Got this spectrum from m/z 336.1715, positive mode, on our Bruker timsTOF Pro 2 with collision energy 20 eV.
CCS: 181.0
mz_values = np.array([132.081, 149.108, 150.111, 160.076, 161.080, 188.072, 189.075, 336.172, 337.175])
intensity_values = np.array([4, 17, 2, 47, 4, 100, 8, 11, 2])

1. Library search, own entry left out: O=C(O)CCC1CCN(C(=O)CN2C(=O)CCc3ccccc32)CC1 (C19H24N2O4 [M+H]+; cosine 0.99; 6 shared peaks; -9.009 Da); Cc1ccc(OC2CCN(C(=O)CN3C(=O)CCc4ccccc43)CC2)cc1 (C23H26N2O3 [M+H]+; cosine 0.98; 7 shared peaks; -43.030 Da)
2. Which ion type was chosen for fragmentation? [M+H]+
3. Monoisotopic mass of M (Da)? 335.1634
4. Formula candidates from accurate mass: C11H23FN7O2P (+2.2 ppm), C20H21N3O2 (+2.5 ppm), C12H22F5N3O2 (+3.0 ppm), C17H25N3O2S (-7.5 ppm); 37 CHNOPSFCl formulas within 10 ppm
5. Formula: C20H21N3O2
6. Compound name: 1-{2-oxo-2-[2-(pyridin-3-yl)pyrrolidin-1-yl]ethyl}-1,2,3,4-tetrahydroquinolin-2-one
7. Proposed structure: C1CC(=O)N(CC(=O)N2CCCC2c2cccnc2)c2ccccc21
